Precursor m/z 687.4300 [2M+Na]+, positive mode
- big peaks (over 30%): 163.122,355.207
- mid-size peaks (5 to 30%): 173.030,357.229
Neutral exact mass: 332.2212. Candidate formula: C18H28N4O2. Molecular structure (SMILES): CC(C)Oc1ncccc1CNC(=O)N1CCC2CCN(C)CC21. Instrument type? Bruker timsTOF Pro 2. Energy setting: 60 eV. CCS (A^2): 258.1.
